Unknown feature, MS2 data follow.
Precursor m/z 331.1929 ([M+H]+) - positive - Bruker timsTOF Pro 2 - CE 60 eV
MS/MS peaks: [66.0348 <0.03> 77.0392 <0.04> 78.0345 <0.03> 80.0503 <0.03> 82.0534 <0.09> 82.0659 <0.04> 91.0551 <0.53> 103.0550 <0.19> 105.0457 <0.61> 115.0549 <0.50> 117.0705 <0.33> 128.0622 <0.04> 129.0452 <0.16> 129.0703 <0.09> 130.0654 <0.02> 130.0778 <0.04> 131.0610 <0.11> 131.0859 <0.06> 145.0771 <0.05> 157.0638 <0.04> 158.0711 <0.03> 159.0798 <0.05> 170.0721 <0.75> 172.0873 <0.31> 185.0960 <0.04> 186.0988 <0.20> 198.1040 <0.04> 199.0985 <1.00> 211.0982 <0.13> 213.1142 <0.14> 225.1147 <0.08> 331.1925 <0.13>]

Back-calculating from [M+H]+, 331.1929 - 1.0073 yields a neutral mass of 330.1856 Da.
Note: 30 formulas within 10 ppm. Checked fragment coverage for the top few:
C18H23FN4O +0.1 ppm, 97%
C21H22N4 +3.6 ppm, 97%
C18H26N4S -6.6 ppm, 97%
C20H26O4 +7.6 ppm, 68%
Tied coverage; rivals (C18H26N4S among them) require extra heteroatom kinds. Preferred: C21H22N4, +3.6 ppm, RDBE 13.
Given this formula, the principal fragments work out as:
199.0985 C11H11N4+, loss of C10H12
172.0873 C10H10N3+, loss of C11H13N
170.0721 C10H8N3+, loss of C11H15N
117.0705 C9H9+, loss of C12H14N4
115.0549 C9H7+, loss of C12H16N4
105.0457 C6H5N2+, loss of C15H18N2
91.0551 C7H7+, loss of C14H16N4; benzyl/tropylium
Parts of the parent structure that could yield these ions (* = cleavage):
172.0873 *c1cc(C)nc(-c2ccncc2)n1
170.0721 *c1cc(C)nc(-c2ccncc2)n1
91.0551 *C(*)c1ccccc1
Taken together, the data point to C1CC(c2ccccc2)CCN1c1cc(C)nc(-c2ccncc2)n1 (C21H22N4).
